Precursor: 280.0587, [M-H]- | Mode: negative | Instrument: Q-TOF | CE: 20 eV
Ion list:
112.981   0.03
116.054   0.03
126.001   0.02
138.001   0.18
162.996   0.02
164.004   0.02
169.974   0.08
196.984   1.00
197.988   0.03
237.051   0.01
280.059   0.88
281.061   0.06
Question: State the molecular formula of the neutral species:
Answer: C12H15N3OS2
Question: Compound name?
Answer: N-[(5-tert-butyl-1,3,4-thiadiazol-2-yl)methyl]thiophene-3-carboxamide
Question: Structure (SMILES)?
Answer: CC(C)(C)c1nnc(CNC(=O)c2ccsc2)s1
